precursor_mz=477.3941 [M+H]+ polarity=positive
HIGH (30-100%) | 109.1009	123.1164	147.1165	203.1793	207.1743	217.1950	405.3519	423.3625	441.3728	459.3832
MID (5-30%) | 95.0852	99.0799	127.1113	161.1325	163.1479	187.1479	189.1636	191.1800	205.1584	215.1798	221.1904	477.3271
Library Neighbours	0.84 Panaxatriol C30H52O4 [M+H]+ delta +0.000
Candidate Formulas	C30H52O4 (+0.6 ppm), C27H53FO5 (-1.8 ppm), C24H53N4O3P (+2.7 ppm); 12 CHNOPSFCl formulas within 5 ppm
Formula	C30H52O4
Fragments	459.3832 C30H51O3+; 441.3728 C30H49O2+; 423.3625 C30H47O+; 207.1743 C14H23O+; 203.1793 C15H23+
Neutral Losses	H2O (water) to 459.3832, H4O2 (two waters) to 441.3728
Class	Lipids and lipid-like molecules > Prenol lipids > Triterpenoids
Np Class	Terpenoids / Triterpenoids / Dammarane and Protostane triterpenoids
Smiles	CC(C)=CCCC(C)(O)C1CCC2(C)C1C(O)CC1C3(C)CCC(O)C(C)(C)C3C(O)CC12C
Name	Protopanaxatriol
Instrument	Orbitrap ID-X
Collision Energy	NCE 20
